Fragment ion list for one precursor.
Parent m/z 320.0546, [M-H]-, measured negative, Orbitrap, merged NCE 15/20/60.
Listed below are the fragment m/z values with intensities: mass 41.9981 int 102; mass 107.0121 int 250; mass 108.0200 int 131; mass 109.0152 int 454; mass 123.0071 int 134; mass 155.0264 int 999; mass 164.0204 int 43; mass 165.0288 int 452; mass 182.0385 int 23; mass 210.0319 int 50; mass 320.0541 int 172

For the [M-H]- case the neutral comes to 320.0546 + 1.0073 = 321.0619 Da.
Mass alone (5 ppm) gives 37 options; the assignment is C13H12ClN5O3, error -3.1 ppm, RDBE 10.
Taking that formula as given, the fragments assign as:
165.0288 C5H3N5O2-, loss of C8H8ClO
164.0204 C5H2N5O2-, loss of C8H9ClO
155.0264 C8H8ClO-, loss of C5H3N5O2
109.0152 C3HN4O-, loss of C10H10ClNO2
These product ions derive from c1(C)cc(OCc2nc(-c3nonc3N)no2)cc(C)c1Cl, molecular formula C13H12ClN5O3.
